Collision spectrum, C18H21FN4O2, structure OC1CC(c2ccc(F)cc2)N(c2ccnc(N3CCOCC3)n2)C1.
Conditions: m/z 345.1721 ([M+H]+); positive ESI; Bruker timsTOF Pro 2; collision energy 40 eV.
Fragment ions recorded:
> 30 %: 179.0935 / 223.1199 [C10H15N4O2+] / 327.1614 [C18H20FN4O+] / 345.1723 [C18H22FN4O2+] | 5–30 %: 135.0674 / 136.0509 [C6H6N3O+] / 137.0826 [C6H9N4+] / 147.0613 [C10H8F+] / 149.0818 [C7H9N4+] / 150.0906 / 181.1090 / 194.1165 / 217.1089 [C11H13N4O+] / 266.1088 [C16H13FN3+] / 283.1355 [C16H16FN4+] | ≤ 5 %: 111.0554 / 161.0829 / 173.0824 [C9H9N4+] / 205.1096 / 301.1455 [C16H18FN4O+]
CCS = 184.6
